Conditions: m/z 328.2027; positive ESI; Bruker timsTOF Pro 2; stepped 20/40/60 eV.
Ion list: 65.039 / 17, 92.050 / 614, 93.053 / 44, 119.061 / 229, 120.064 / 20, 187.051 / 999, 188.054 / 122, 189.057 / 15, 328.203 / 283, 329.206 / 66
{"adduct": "[M+H]+", "neutral_mass": "327.1947", "formula": "C19H25N3O2", "precursor_ion": "C19H26N3O2+", "fragments": "187.051 C10H7N2O2+, 119.061 C7H7N2+, 92.050 C6H6N+", "rdbe": "9", "smiles": "Cc1ccn2c(=O)c(C(=O)N3CCCC3CC(C)(C)C)cnc2c1"}
